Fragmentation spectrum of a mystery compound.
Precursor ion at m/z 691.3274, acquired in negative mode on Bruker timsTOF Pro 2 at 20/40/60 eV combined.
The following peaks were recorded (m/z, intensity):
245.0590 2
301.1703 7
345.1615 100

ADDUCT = [2M-H]-
NEUTRAL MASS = 346.1675
PRECURSOR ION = C28H51N8O8S2-
FORMULA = C14H26N4O4S
RDBE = 4
GROUPS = carboxylic acid; tertiary amine; sulfonamide; piperazine
SMILES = CN1CCN(S(=O)(=O)N2CCN(C(C(=O)O)C3CC3)CC2)CC1
